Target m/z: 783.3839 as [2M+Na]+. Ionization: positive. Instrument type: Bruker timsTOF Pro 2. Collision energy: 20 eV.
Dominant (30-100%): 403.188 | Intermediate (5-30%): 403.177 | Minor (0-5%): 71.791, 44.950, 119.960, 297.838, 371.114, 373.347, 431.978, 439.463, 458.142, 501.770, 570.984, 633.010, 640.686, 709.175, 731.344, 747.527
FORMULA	C20H24N6O2
